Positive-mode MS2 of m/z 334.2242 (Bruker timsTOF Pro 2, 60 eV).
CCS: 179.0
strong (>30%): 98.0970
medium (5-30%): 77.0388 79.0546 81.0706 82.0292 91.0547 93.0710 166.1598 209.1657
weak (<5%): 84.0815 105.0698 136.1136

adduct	[M+H]+
formula	C17H27N5O2
smiles	CC(=O)N1CCCCCC1C1CCN(C(=O)c2cnnn2C)CC1
